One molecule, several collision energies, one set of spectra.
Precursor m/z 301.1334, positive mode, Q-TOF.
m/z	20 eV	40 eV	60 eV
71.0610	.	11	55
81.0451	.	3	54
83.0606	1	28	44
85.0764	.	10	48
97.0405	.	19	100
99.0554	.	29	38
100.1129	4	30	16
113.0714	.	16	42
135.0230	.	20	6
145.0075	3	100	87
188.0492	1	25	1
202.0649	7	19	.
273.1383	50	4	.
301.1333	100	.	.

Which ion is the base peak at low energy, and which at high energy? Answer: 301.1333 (C12H21N4O3S+) and 97.0405 (C4H5N2O+), respectively.
What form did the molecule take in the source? [M+H]+. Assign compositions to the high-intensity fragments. 273.1383 C11H21N4O2S+, 202.0649 C7H12N3O2S+, 188.0492 C6H10N3O2S+, 145.0075 C4H5N2O2S+, 113.0714 C5H9N2O+, 100.1129 C6H14N+, 99.0554 C4H7N2O+, 97.0405 C4H5N2O+. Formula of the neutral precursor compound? C12H20N4O3S. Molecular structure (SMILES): c1cnn(C)c1S(=O)(=O)N1CCN(CC(C)C)C(=O)C1.
